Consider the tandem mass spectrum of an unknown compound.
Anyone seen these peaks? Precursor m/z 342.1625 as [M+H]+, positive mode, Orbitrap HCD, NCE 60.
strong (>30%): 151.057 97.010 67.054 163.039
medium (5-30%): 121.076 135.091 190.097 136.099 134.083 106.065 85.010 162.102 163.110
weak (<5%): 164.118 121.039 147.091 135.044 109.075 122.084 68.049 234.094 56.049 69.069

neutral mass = 341.1562
precursor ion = C19H24N3OS+
fragments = 190.097 C10H12N3O+, 151.057 C9H11S+, 136.099 C8H12N2+, 135.091 C8H11N2+, 134.083 C8H10N2+, 121.076 C7H9N2+, 97.010 C5H5S+, 67.054 C5H7+
formula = C19H23N3OS
rdbe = 10
groups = amide; thiophene; pyrazole
smiles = O=C(N1CCn2nc3c(c2C1)CCC3)C1(c2cccs2)CCCC1
